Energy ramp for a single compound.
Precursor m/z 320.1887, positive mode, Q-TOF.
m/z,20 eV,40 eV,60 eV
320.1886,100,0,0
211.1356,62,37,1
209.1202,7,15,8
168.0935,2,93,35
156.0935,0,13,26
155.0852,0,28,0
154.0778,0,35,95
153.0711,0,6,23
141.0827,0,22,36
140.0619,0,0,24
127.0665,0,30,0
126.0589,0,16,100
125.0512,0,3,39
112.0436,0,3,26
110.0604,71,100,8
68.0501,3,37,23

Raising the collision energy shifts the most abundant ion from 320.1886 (C16H23FN5O+) to 126.0589 (C6H7FN2+).
- By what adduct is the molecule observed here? [M+H]+
- Label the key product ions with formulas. 211.1356 C10H16FN4+; 209.1202 C10H14FN4+; 168.0935 C8H11FN3+; 156.0935 C7H11FN3+; 154.0778 C7H9FN3+; 140.0619 C6H7FN3+; 127.0665 C6H8FN2+; 126.0589 C6H7FN2+
- Which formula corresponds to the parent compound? C16H22FN5O
- Give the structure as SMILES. CCc1ncnc(N2CCN(Cc3c(C)noc3C)CC2)c1F
